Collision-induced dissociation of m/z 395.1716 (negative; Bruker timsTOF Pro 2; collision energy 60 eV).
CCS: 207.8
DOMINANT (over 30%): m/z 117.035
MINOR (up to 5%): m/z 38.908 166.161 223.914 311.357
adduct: [M+HCOO]-
formula: C20H22N4O2
precursor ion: C21H23N4O4-
fragments: 117.035 C8H5O-
smiles: Cc1cc(N2CCC(NC(=O)c3cc4ccccc4o3)CC2)nc(C)n1
